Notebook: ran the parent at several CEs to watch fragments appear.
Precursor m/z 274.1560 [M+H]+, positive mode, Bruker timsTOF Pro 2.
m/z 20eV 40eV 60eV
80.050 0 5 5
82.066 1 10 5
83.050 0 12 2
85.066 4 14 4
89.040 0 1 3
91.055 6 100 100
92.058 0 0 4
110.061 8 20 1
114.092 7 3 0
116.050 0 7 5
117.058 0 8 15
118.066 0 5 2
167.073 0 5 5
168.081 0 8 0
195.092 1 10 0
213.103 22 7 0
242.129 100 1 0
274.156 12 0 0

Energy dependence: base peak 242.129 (C14H16N3O+) at low CE -> 91.055 (C7H7+) at high CE.
1. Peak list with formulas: 242.129 C14H16N3O+, 213.103 C13H13N2O+, 91.055 C7H7+, 85.066 C5H9O+, 83.050 C5H7O+
2. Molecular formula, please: C15H19N3O2
3. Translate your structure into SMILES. COC1(c2nc(Cc3ccccc3)no2)CCNCC1
